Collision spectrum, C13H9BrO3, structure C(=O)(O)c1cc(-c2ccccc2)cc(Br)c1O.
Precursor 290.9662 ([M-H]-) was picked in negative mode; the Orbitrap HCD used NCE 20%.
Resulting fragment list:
tall (30-100%): 290.9653 [C13H8BrO3-] / 246.9756 [C12H8BrO-] | medium (5-30%): 167.0503 [C12H7O-] / 78.9188 [Br-]
